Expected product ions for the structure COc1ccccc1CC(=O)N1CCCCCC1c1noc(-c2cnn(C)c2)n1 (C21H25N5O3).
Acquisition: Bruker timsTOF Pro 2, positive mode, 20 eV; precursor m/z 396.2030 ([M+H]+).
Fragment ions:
peak_mz	I
396.2042	0.39
248.1517	1.00
246.1495	0.08
121.0656	0.06
109.0402	0.02
98.0974	0.67
